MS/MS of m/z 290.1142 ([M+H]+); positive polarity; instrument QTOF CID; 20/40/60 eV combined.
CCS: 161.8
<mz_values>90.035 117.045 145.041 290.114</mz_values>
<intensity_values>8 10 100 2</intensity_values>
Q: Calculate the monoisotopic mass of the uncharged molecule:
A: 289.1063
Q: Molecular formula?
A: C14H15N3O4
Q: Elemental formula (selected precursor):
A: C14H16N3O4+
Q: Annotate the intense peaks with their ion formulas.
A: 145.041 C8H5N2O+; 117.045 C7H5N2+
Q: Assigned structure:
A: O=C(O)CC1CN(C(=O)c2cnn3ccccc23)CCO1
